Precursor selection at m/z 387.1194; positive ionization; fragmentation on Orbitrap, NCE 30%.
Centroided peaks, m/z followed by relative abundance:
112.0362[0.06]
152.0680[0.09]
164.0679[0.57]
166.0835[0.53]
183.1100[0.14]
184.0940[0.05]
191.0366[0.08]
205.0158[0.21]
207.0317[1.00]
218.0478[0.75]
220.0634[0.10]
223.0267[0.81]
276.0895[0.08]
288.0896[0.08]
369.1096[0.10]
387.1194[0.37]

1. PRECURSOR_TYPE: [M+H]+
2. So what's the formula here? C17H18ClF3N4O
3. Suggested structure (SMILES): O=C(NCC1CCN(CC(F)(F)F)C1)c1cc(-c2ccccc2Cl)n[nH]1
